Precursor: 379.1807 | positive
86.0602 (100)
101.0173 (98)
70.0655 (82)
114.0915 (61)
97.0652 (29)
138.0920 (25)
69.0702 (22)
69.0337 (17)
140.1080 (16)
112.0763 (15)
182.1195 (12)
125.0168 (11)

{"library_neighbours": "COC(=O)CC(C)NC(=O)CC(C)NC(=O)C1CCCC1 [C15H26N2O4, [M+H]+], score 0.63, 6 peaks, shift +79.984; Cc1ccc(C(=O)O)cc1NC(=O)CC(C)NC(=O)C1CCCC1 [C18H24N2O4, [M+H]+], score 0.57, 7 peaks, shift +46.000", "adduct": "[M+H]+", "neutral_mass": "378.1726", "formula": "C18H26N4O3S", "fragments": "114.0915 C6H12NO+, 101.0173 C3H5N2S+, 97.0652 C6H9O+, 86.0602 C4H8NO+, 70.0655 C4H8N+", "groups": "amide, pyrrolidine, thiazole", "smiles": "CC(CC(=O)N1CCCC1C(=O)Nc1nccs1)NC(=O)C1CCCC1", "instrument": "Bruker timsTOF Pro 2", "collision_energy": "60 eV", "ccs": "184.8"}
